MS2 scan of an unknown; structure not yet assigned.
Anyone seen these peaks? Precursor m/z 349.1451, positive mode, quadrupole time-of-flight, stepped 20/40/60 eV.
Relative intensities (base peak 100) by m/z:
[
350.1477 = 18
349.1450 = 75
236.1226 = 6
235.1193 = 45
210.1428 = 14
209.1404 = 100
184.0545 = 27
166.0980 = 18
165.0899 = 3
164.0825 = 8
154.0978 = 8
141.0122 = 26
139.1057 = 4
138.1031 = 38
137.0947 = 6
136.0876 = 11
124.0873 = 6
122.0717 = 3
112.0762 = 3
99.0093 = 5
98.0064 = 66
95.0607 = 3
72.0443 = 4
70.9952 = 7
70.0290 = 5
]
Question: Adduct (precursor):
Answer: [M+H]+
Question: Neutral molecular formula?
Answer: C15H20N6O2S
Question: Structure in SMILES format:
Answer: CN(C)c1nccc(C2CN(C(=O)NCc3cscn3)CCO2)n1
